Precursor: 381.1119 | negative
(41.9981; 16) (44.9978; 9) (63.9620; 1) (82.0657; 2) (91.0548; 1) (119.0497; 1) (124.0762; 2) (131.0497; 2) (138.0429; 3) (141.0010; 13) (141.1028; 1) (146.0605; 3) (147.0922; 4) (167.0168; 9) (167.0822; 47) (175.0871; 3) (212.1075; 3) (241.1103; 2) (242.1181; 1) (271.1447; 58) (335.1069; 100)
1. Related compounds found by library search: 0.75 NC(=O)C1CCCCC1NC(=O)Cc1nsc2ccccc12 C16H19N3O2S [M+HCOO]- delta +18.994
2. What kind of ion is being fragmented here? [M+HCOO]-
3. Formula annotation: C16H20N2O4S
4. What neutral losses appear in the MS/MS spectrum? CH2O2 (formic acid from the adduct) to 335.1069
5. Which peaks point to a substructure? 41.9981 = cyanate
6. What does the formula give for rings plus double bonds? 8
7. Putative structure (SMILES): CNC(=O)C1(NC(=O)C2Cc3ccccc3S2(=O)=O)CCCC1
8. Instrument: Orbitrap ID-X
9. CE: merged NCE 15/20/60
